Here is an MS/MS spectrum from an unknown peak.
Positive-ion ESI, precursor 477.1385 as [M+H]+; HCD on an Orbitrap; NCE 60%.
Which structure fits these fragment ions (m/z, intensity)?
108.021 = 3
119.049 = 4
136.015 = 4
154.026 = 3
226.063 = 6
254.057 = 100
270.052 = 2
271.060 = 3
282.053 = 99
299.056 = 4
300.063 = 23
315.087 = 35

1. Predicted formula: C23H24O11
2. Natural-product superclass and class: Shikimates and Phenylpropanoids / Flavonoids / Flavones
3. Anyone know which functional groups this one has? phenol; alcohol; methoxy; glycoside; benzene ring
4. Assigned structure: c1c(OC)c(OC)c(O)c2c(=O)cc(-c3ccc(OC4OC(CO)C(O)C(O)C4O)cc3)oc12
5. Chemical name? Cirsimarin
6. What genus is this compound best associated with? Cirsium
